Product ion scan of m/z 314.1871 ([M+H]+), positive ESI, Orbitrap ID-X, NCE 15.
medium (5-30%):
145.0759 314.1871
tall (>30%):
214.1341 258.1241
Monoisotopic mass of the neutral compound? 313.1790
Candidate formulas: C18H23N3O2 (+2.5 ppm), C8H21F2N9O2 (+3.8 ppm), C15H27ClF3N (+4.5 ppm); 14 CHNOPSFCl formulas within 5 ppm
Anyone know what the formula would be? C18H23N3O2
Which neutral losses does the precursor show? C4H8 (butene) to 258.1241; C5H8O2 (a Boc group, as isobutene + CO2) to 214.1341
Molecular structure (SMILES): CC(C)(C)OC(=O)N1CCCC1c1ncc(-c2ccccc2)[nH]1
